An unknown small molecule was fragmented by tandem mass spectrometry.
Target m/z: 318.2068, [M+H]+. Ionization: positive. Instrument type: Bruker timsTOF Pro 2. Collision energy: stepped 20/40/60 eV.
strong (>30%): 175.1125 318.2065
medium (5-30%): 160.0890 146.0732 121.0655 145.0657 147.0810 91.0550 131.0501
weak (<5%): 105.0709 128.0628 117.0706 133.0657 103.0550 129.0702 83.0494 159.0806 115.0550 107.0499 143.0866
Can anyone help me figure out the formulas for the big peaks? 175.1125 C12H15O+; 160.0890 C11H12O+; 146.0732 C10H10O+; 145.0657 C10H9O+; 121.0655 C8H9O+. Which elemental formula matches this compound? C19H27NO3. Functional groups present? amide; methoxy; benzene ring. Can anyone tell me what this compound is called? N-[(6-methoxy-1,2,3,4-tetrahydronaphthalen-1-yl)methyl]-3-(oxolan-3-yl)propanamide. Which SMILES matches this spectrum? C(=O)(CCC1CCOC1)NCC1CCCc2cc(OC)ccc21.
